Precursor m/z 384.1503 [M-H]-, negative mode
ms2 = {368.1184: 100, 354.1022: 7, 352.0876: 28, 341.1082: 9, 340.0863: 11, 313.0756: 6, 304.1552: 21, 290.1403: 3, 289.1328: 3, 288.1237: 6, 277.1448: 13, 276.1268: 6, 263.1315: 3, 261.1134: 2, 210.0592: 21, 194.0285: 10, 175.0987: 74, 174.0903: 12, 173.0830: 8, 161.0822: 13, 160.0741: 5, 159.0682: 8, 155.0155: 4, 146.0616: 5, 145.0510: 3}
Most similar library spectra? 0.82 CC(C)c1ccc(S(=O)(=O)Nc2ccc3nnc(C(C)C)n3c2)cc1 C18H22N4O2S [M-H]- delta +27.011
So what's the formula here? C19H23N5O2S
Moieties: aniline nitrogen, sulfonamide, benzene ring, pyridine
Write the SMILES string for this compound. CC(C)c1nnc2ccc(NS(=O)(=O)c3ccc4c(c3)N(C)CCC4)cn12
Instrument: Bruker timsTOF Pro 2
Collision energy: 60 eV
CCS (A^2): 204.2
